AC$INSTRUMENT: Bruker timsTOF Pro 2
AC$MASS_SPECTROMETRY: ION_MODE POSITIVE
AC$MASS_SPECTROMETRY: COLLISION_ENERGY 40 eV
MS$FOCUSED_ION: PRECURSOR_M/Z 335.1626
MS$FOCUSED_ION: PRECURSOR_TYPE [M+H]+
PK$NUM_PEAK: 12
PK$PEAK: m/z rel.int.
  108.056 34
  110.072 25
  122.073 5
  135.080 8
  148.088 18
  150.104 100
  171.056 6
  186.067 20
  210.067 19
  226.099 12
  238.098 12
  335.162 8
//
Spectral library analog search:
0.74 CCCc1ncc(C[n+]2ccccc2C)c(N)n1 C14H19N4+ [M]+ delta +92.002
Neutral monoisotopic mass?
334.1542
State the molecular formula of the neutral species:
C18H18N6O
Composition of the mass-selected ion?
C18H19N6O+
What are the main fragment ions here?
210.067 C12H8N3O+; 186.067 C10H8N3O+; 150.104 C8H12N3+; 110.072 C5H8N3+; 108.056 C5H6N3+
Can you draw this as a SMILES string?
Cn1ccc(N2CCC(Nc3ncnc4c3oc3ccccc34)C2)n1
